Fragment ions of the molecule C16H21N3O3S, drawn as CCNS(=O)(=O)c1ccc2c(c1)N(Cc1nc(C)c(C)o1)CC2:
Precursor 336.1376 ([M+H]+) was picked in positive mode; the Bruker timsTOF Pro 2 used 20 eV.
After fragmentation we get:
110.0606	100
227.0860	4
227.1185	27
239.0856	10
291.0805	82
336.1385	9
CCS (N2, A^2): 175.0
